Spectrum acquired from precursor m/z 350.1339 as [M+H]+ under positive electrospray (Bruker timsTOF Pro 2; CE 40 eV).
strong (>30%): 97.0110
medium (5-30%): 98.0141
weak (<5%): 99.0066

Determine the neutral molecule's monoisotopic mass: 349.1260
Write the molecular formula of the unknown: C17H20FN3O2S
Annotated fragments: 97.0110 C5H5S+
Deduced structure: Cn1ccc(C(=O)NCC2CC(F)CN2Cc2cccs2)cc1=O
